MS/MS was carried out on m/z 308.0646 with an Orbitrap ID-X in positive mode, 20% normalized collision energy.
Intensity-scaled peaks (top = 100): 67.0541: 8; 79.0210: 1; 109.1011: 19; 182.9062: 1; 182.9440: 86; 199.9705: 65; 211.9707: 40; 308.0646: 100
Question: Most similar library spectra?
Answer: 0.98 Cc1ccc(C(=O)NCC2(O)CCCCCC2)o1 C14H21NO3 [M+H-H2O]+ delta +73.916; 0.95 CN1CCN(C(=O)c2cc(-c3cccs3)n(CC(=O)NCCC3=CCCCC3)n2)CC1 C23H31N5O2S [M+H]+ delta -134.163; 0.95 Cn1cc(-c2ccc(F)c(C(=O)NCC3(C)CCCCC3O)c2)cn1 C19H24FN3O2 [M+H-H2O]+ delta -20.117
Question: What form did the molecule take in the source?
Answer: [M+H]+
Question: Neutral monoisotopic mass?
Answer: 307.0572
Question: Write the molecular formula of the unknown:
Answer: C15H18BrNO
Question: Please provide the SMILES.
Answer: c1cccc(C(=O)NCCC2=CCCCC2)c1Br
Question: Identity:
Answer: 2-bromo-N-[2-(1-cyclohexen-1-yl)ethyl]benzamide
